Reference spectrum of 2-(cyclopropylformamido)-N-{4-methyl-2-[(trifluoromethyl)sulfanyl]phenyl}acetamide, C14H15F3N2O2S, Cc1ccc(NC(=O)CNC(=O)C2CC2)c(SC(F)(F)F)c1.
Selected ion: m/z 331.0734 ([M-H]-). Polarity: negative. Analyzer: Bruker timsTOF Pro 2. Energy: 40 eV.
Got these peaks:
100.968 11 CF3S-
124.040 4 C6H6NO2-
136.022 6 C7H6NS-
137.030 100 C7H7NS-
164.018 26 C8H6NOS-
166.013 35 C8H5FNS-
191.002 4 C7H4F3NS-
206.026 13 C8H7F3NS-
CCS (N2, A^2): 174.4
